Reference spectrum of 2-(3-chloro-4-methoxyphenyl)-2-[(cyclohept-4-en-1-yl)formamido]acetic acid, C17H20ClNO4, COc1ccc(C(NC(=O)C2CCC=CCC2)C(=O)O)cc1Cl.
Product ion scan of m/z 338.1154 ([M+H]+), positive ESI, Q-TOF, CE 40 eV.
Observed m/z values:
67.0547|12% = C5H7+
93.0701|11% = C7H9+
95.0862|100% = C7H11+
143.0262|17% = C7H8ClO+
164.0473|19%
170.0368|6% = C8H9ClNO+
171.0213|34% = C8H8ClO2+
199.0157|26% = C9H8ClO3+
Ion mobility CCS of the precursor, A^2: 182.1
